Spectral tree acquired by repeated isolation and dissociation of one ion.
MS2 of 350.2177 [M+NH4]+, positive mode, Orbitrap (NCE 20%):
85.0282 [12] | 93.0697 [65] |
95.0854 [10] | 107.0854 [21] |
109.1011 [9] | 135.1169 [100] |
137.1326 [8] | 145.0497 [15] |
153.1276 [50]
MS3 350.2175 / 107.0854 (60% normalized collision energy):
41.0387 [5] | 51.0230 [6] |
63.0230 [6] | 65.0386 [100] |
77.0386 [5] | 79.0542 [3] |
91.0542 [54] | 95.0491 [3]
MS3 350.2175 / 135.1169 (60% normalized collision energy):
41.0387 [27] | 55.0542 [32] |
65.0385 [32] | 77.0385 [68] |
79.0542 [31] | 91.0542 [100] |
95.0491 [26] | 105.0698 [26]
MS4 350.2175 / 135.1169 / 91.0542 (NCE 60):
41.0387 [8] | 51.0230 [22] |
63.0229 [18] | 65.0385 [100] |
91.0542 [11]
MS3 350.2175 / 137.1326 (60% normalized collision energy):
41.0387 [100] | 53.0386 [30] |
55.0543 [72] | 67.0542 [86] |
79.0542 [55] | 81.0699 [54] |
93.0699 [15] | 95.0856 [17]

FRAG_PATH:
C16H32NO7+, minus C8H21NO7 gives C8H11+
C16H32NO7+, minus C6H17NO7 gives C10H15+, minus C3H8 gives C7H7+
C16H32NO7+, minus C6H15NO7 gives C10H17+
Q: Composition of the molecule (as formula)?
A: C16H28O7
Q: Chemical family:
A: Terpene glycosides
Q: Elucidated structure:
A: CC(C)=CCC(O)C(C)=CCOC1OC(CO)C(O)C(O)C1O
Q: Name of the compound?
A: Rosiridin
